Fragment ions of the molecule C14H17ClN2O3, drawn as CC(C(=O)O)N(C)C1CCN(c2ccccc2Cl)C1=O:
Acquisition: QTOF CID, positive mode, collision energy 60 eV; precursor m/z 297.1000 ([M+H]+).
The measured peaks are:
[m=75.0231 i=76 / m=77.0388 i=121 / m=80.0494 i=35 / m=81.0572 i=26 / m=86.0963 i=74 / m=94.0651 i=28 / m=103.0546 i=35 / m=104.0500 i=46 / m=105.0576 i=29 / m=110.9999 i=791 / m=117.0577 i=80 / m=124.0755 i=32 / m=125.0155 i=50 / m=130.0662 i=922 / m=138.0112 i=999 / m=139.0063 i=83 / m=140.0267 i=792 / m=164.0266 i=35 / m=166.0427 i=67 / m=194.0374 i=156]
